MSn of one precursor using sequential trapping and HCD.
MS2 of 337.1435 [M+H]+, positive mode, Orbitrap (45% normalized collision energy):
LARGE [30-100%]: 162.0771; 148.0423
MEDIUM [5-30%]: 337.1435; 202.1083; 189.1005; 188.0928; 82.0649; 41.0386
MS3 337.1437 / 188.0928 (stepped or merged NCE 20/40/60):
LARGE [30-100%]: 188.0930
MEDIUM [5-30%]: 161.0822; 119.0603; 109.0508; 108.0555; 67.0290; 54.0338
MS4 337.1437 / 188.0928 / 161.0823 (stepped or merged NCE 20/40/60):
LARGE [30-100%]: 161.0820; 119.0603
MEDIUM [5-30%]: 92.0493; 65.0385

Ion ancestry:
C14H21N6O2S+, minus C5H11NO2S gives C9H10N5+, minus CHN gives C8H9N4+
{"formula": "C14H20N6O2S", "smiles": "Cc1cc(N2CC(CN(C)S(=O)(=O)C3CC3)C2)n2ncnc2n1"}
